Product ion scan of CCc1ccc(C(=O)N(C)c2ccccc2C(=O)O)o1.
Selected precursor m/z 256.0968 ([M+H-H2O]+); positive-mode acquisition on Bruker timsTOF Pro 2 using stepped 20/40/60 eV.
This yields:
80.0256 (int. 2) = C5H4O+
108.0210 (int. 3) = C6H4O2+
123.0445 (int. 100) = C7H7O2+
136.0762 (int. 4) = C8H10NO+
200.0714 (int. 5) = C12H10NO2+
200.1057 (int. 2)
228.1023 (int. 7) = C14H14NO2+
256.0971 (int. 95) = C15H14NO3+
CCS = 153.1
